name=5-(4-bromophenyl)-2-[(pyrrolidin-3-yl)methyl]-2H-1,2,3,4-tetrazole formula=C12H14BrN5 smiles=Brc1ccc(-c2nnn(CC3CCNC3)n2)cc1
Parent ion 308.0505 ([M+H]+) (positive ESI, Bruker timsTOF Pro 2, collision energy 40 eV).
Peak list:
70.0660=62 (C4H8N+);
82.0660=66 (C5H8N+);
99.0924=100;
131.0603=35;
154.9499=35 (C6H4Br+);
168.9656=20;
181.9601=38;
183.9774=14;
193.9609=24;
210.9871=30;
263.0203=11
CCS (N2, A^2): 171.6
